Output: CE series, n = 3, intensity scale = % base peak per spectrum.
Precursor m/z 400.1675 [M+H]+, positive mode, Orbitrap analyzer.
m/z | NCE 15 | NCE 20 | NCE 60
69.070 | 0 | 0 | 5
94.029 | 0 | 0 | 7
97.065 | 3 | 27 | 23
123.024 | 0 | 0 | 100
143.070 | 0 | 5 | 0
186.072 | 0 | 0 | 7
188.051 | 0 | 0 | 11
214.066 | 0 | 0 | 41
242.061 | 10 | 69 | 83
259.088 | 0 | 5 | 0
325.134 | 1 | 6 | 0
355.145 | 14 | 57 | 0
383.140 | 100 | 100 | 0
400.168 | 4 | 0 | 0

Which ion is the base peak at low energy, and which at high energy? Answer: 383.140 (C21H20FN2O4+) and 123.024 (C7H4FO+), respectively.
Formula	C21H22FN3O4
Smiles	c1cc(C(=O)Nc2cccc(C(=O)NCC3(C(N)=O)CCOCC3)c2)ccc1F
